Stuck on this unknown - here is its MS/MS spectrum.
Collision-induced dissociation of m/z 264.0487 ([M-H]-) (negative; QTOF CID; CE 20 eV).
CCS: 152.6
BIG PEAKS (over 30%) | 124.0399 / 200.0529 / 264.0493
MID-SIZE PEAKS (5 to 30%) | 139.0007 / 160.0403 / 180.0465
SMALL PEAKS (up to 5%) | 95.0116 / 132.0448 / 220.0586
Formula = C10H10F3NO4
Smiles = Cc1ccoc1C(=O)NC(CC(=O)O)C(F)(F)F
